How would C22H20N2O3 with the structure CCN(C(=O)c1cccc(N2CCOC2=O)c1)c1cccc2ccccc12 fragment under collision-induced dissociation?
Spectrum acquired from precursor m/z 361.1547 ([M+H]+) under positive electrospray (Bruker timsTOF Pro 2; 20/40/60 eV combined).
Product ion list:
+++ [over 30%]: 190.051 [C10H8NO3+], 361.155 [C22H21N2O3+]
++ [5 to 30%]: 91.055, 106.066 [C7H8N+], 117.058 [C8H7N+], 134.061 [C8H8NO+], 162.056 [C9H8NO2+], 189.067 [C10H9N2O2+], 217.098 [C12H13N2O2+]
+ [up to 5%]: 118.065 [C8H8N+], 145.077 [C9H9N2+], 198.092 [C13H12NO+]
